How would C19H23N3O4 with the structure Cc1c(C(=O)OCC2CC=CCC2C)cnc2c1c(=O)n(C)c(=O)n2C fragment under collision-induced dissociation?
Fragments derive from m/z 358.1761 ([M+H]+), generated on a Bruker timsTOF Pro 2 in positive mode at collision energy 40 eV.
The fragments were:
strong (>30%): 250.083 [C11H12N3O4+] 193.061
medium (5-30%): 166.050
weak (<5%): 232.072 [C11H10N3O3+] 175.050 [C9H7N2O2+] 165.066 148.040
